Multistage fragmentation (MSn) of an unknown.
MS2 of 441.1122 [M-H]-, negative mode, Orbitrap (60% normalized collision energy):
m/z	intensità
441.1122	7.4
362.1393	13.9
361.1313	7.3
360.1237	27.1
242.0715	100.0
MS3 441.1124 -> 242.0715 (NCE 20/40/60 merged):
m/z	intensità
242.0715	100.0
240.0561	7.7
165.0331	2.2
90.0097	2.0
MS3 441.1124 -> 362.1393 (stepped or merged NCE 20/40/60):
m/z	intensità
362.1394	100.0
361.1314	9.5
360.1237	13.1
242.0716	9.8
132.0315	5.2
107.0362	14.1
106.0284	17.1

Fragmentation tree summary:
C23H17N6O2S- -(HNO2S)-> C23H16N5-
Which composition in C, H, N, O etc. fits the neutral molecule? C23H18N6O2S
Title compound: CDK2 inhibitor 73
Please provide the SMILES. c1cccc(-c2cccc(-c3nc(Nc4ccc(S(N)(=O)=O)cc4)nc4nc[nH]c34)c2)c1
